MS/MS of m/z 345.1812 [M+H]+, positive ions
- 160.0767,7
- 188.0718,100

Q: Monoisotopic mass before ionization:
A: 344.1736
Q: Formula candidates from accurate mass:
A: C19H24N2O4 (+0.9 ppm), C11H29ClN6O2S (-6.4 ppm), C13H29ClN2O6 (+7.3 ppm); 51 CHNOPSFCl formulas within 10 ppm
Q: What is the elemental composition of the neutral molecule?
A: C19H24N2O4
Q: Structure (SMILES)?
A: O=C(O)CCC1CCCN(C(=O)c2ccc(N3CCCC3=O)cc2)C1
Q: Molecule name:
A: 3-{1-[4-(2-oxopyrrolidin-1-yl)benzoyl]piperidin-3-yl}propanoic acid
Q: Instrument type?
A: Bruker timsTOF Pro 2
Q: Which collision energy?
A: 40 eV
Q: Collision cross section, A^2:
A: 186.4
